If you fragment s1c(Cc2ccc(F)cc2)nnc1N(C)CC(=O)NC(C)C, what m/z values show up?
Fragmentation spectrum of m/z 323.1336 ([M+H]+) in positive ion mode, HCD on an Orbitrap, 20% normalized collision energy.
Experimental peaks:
tall [>30%]: 264.0600 [C12H11FN3OS+], 236.0653 [C11H11FN3S+]
medium [5-30%]: 323.1323 [C15H20FN4OS+], 183.0916
